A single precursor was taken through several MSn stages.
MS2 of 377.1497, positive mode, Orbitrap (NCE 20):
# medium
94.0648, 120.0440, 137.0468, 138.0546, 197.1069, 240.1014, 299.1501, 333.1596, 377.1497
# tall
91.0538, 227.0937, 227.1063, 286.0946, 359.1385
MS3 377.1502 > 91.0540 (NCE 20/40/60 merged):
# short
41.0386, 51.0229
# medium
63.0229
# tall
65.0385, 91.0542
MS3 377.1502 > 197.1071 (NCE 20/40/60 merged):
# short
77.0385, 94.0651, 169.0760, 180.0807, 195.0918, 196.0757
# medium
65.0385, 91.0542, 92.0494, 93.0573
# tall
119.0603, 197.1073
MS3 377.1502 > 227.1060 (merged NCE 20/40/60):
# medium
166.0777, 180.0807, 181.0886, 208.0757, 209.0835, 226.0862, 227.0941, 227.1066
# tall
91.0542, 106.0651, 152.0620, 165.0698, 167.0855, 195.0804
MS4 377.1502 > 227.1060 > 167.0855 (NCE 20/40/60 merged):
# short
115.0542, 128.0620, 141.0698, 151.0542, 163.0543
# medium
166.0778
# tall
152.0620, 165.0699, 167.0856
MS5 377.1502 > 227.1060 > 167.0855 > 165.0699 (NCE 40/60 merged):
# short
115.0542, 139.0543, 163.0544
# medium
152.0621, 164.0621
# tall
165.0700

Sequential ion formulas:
C22H21N2O4+ -(C15H14N2O4)-> C7H7+
C22H21N2O4+ -(C9H8O4)-> C13H13N2+
Question: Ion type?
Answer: [M+H]+
Question: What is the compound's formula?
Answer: C22H20N2O4
Question: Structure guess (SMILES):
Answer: COc1cccc(C=NNc2ccccc2C(=O)O)c1OCc1ccccc1
